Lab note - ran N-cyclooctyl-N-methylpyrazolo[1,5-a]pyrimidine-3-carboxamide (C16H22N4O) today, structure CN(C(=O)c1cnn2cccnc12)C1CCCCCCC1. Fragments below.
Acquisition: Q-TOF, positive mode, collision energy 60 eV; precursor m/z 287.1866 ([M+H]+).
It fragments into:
mz,intensity
91.0300,125
118.0410,365
146.0357,999
CCS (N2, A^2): 167.4
